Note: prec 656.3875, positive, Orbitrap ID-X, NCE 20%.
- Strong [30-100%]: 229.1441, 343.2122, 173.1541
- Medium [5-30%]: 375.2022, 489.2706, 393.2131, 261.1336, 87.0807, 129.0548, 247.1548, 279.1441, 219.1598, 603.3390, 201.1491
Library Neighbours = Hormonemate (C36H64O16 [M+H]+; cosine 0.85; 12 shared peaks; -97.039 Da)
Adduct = [M+NH4]+
Formula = C30H54O14
Rdbe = 4
Smiles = CCC(C)C(O)C(=O)OC(C(=O)OC(C(=O)OC(C(=O)OCC(O)C(O)C(O)C(O)CO)C(C)CC)C(C)CC)C(C)CC
